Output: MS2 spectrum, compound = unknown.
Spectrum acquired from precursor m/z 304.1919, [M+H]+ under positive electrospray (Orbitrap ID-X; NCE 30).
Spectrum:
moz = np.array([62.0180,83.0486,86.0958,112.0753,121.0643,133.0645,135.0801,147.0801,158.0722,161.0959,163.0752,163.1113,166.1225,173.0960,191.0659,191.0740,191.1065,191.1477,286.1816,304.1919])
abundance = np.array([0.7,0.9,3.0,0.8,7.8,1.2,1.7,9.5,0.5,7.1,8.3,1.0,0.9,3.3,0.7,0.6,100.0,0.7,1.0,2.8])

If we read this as [M+H]+, the neutral should be 304.1919 - 1.0073 = 303.1846 Da.
Candidates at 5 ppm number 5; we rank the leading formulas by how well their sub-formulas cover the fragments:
C18H25NO3 +3.9 ppm, 95%
C11H25N7OS +1.6 ppm, 75%
C15H26FNO4 +0.1 ppm, 2%
m/z 173.0960 fits C18H25NO3 (as C12H13O+) and rules out C11H25N7OS.
The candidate C18H25NO3 wins on explained fragment intensity; error +3.9 ppm, RDBE 7.
So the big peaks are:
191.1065 C12H15O2+, loss of C6H11NO
163.0752 C10H11O2+, loss of C8H15NO
161.0959 C11H13O+, loss of C7H13NO2
147.0801 C10H11O+, loss of C8H15NO2
121.0643 C8H9O+, loss of C10H17NO2
Name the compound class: Benzenoids / Benzene and substituted derivatives
Match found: C18H25NO3 / COc1ccc(C2(C(=O)N3CCCCC3)CCOCC2)cc1
